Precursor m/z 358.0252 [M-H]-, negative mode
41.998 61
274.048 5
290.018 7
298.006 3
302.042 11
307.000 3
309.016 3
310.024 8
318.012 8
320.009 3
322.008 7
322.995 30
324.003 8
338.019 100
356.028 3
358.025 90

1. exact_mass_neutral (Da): 359.0336
2. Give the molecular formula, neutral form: C16H10ClF4NO2
3. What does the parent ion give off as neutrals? FH (hydrogen fluoride) to 338.019
4. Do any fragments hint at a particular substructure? 41.998 = cyanate
5. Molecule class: Indolines
6. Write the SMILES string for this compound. c1(C2(F)C(=O)Nc3cc(C(F)(F)F)ccc32)cc(Cl)ccc1OC
7. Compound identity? Flindokalner
8. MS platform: Orbitrap ID-X
9. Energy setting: NCE 30%
